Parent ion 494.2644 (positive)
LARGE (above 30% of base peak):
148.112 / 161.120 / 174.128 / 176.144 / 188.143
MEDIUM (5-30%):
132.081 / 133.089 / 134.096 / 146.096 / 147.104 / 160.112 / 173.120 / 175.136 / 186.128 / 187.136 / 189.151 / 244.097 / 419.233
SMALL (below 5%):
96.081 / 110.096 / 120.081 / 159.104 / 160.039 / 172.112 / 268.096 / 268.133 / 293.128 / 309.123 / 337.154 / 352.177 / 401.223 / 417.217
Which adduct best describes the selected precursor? [M+H]+. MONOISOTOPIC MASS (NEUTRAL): 493.2577. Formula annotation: C28H35N3O5. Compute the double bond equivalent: 13. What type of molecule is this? Azaspirodecane derivatives. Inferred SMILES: CN1C(=O)C23CC4C1(CN2CCC3(C)O)CC1(C(=O)Nc2c1ccc1c2OC=CC(C)(C)O1)C4(C)C. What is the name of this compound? Paraherquamide. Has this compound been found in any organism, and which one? Penicillium simplicissimum, Penicillium paraherquei, Penicillium dierckxii and 3 more. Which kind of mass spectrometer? Orbitrap ID-X. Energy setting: 60% (normalized).
